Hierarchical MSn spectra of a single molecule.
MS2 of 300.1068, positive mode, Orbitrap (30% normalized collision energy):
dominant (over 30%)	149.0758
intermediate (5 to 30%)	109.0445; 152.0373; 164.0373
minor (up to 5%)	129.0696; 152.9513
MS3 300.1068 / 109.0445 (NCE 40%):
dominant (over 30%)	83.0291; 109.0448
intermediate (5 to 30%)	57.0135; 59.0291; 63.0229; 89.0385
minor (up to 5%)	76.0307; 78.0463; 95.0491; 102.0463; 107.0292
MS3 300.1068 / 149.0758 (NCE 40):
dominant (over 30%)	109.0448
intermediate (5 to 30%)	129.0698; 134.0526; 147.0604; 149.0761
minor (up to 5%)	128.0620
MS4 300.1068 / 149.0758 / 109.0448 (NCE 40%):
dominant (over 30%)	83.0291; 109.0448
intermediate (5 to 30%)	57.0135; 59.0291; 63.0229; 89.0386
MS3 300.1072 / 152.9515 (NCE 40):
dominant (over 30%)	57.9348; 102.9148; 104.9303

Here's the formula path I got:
C14H19FNO3S+, minus C7H13NO3S gives C7H6F+
C14H19FNO3S+, minus C4H9NO3S gives C10H10F+, minus C3H4 gives C7H6F+
Question: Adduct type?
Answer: [M+H]+
Question: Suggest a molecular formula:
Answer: C14H18FNO3S
Question: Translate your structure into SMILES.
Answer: CCS(=O)(=O)CC(=O)N1CCCC1c1cccc(F)c1
Question: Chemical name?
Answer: 2-(ethanesulfonyl)-1-[2-(3-fluorophenyl)pyrrolidin-1-yl]ethan-1-one
